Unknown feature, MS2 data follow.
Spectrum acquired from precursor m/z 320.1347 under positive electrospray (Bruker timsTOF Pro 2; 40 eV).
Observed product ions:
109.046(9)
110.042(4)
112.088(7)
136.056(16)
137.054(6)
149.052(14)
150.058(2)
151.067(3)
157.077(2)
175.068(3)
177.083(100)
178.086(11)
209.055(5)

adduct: [M+H]+
formula: C15H18FN5S
groups: thioether, benzene ring, imidazole, aryl fluoride
smiles: CCc1nnc(SCc2nc3c(F)cccc3n2CC)n1C
name: 1-ethyl-2-{[(5-ethyl-4-methyl-4H-1,2,4-triazol-3-yl)sulfanyl]methyl}-4-fluoro-1H-1,3-benzodiazole
